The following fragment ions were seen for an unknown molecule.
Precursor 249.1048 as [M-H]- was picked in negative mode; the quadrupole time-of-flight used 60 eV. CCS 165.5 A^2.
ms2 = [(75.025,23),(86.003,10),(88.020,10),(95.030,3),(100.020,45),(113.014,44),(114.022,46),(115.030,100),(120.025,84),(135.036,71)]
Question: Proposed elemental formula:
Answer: C13H15FN2O2
Question: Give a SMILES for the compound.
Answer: N#Cc1c(F)cccc1NCC1(O)CCOCC1
